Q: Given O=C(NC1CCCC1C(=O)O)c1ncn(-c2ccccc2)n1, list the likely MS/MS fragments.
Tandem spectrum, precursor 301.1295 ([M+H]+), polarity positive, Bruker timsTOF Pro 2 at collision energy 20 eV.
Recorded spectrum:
# High (over 30%)
95.0498 [C6H7O+], 189.0779 [C9H9N4O+], 283.1201 [C15H15N4O2+]
# Mid (5 to 30%)
172.0510 [C9H6N3O+], 301.1308 [C15H17N4O3+]
# Low (up to 5%)
171.0670 [C9H7N4+]
CCS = 169.9
